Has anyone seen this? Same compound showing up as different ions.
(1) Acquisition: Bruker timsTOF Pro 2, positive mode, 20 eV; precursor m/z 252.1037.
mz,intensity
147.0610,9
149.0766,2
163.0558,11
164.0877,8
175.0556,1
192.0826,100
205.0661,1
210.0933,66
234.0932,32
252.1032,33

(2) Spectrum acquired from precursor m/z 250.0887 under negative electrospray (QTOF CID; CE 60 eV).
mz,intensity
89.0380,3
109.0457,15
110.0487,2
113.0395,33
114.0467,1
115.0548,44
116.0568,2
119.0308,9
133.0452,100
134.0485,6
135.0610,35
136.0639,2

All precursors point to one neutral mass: 251.0964 from 252.1037 as [M+H]+; 251.0960 from 250.0887 as [M-H]-.
FORMULA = C13H14FNO3
FRAGMENTS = from the [M+H]+ precursor, 234.0932 C13H13FNO2+; 210.0933 C11H13FNO2+; 192.0826 C11H11FNO+; 163.0558 C10H8FO+; 147.0610 C10H8F+
SMILES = CC(=O)N1CC(C(=O)O)C(c2cccc(F)c2)C1
